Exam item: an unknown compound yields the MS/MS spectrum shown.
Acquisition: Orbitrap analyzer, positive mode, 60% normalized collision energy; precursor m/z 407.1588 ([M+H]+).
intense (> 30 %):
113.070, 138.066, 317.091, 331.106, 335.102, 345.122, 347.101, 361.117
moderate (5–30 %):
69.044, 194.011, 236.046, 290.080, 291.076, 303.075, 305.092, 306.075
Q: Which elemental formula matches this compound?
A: C18H23ClN6O3
Q: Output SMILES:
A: C1COCCN1c1nc(Nc2cc(Cl)ccc2OC)nc(N2CCOCC2)n1
